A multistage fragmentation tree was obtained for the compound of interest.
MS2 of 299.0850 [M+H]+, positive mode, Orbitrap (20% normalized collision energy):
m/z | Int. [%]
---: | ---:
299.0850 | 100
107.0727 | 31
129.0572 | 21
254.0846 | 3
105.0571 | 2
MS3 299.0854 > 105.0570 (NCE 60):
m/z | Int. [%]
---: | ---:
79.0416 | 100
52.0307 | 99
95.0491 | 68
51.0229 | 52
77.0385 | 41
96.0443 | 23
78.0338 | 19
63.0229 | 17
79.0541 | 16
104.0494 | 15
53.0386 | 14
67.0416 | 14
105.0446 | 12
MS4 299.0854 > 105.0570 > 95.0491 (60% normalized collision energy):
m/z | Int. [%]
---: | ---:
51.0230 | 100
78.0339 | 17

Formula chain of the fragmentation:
C16H15N2O2S+ -(C9H8NO2S)-> C7H7N+
{"formula": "C16H14N2O2S", "smiles": "O=S(=O)(Nc1ccccc1C)c1cccc2ncccc12", "name": "N-(2-methylphenyl)quinoline-5-sulfonamide"}
